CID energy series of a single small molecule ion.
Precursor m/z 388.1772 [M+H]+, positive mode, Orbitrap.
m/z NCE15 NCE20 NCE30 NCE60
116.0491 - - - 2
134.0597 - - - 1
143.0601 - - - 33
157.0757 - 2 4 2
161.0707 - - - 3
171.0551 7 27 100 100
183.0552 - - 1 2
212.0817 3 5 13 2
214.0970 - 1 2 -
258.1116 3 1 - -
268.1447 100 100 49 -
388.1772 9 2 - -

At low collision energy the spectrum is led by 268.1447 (C16H18N3O+); at high energy, 171.0551 (C10H7N2O+) takes over.
- Suggest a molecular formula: C22H21N5O2
- Annotation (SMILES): c1(C#N)ccnc(OCC2CCCN(C(=O)c3cccc(-n4cccn4)c3)C2)c1
